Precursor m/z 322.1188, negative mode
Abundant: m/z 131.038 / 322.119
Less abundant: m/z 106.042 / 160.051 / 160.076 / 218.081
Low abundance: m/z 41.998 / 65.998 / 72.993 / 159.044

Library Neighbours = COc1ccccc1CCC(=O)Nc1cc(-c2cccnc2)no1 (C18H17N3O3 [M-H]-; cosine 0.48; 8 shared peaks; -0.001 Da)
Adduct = [M-H]-
Candidate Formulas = C16H19F2N3S (-2.2 ppm), C18H20ClF2N (+2.6 ppm), C18H17N3O3 (-2.8 ppm); 22 CHNOPSFCl formulas within 5 ppm
Formula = C18H17N3O3
Fragments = 160.076 C10H10NO-; 160.051 C8H6N3O-; 131.038 C8H5NO-
Diagnostic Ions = 41.998 = cyanate
Groups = amide, benzene ring, pyridine
Smiles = CCOc1ccc(CC(=O)Nc2cc(-c3cccnc3)no2)cc1
Name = 2-(4-ETHOXYPHENYL)-N-[3-(PYRIDIN-3-YL)-1,2-OXAZOL-5-YL]ACETAMIDE
Instrument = Orbitrap ID-X, MSn scans merged into one pseudo-MS2
Collision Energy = stepped or merged NCE 20/40/45/60
